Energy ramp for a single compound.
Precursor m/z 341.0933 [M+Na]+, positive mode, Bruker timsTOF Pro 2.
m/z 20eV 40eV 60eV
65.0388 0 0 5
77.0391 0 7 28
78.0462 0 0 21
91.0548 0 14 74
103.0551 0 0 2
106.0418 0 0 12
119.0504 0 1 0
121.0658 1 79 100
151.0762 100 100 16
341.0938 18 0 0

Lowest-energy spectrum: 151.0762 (C9H11O2+) on top. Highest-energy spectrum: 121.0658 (C8H9O+) on top.
Top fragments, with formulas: 151.0762 C9H11O2+; 121.0658 C8H9O+; 106.0418 C7H6O+; 91.0548 C7H7+; 78.0462 C6H6+; 77.0391 C6H5+
What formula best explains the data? C16H18N2O3S
What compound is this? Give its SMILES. COc1ccc(CN(C(=O)C2CC2)c2nccs2)c(OC)c1
